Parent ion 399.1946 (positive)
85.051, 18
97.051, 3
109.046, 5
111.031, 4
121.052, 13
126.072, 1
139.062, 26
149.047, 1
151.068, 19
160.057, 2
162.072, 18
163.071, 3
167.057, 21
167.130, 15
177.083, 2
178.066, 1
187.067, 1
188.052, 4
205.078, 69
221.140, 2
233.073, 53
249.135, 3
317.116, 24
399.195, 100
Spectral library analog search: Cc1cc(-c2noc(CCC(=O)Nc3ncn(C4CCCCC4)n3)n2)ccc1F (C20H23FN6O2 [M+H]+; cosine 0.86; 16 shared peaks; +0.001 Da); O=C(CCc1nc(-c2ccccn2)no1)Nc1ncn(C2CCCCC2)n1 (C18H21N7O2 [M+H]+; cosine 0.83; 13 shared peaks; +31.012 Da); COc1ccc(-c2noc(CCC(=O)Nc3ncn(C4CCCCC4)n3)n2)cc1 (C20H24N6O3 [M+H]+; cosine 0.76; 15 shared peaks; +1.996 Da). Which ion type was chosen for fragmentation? [M+H]+. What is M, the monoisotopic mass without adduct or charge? 398.1867. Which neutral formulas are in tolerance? C20H23FN6O2 (+1.7 ppm), C17H27ClF4N4 (+3.2 ppm), C22H32ClFOS (+6.7 ppm); 92 CHNOPSFCl formulas within 10 ppm. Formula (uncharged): C20H23FN6O2. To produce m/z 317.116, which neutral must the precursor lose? C6H10. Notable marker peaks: 109.046 = fluorobenzyl. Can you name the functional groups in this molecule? amide, benzene ring, aryl fluoride. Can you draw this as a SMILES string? C1CCCCC1n1cnc(NC(=O)CCc2nc(-c3ccc(C)c(F)c3)no2)n1. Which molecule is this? N-(1-cyclohexyl-1H-1,2,4-triazol-3-yl)-3-[3-(3-fluoro-4-methylphenyl)-1,2,4-oxadiazol-5-yl]propanamide. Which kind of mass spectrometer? Bruker timsTOF Pro 2. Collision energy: stepped 20/40/60 eV. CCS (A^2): 195.8.
